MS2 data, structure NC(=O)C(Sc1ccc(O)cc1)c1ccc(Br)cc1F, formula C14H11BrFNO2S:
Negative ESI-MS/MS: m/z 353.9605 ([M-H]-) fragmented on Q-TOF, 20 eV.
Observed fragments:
- high: 123.9982 [C6H4OS-]
- mid: 274.0336 [C14H9FNO2S-], 229.9626 [C8H6BrFNO-]
CCS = 171.8
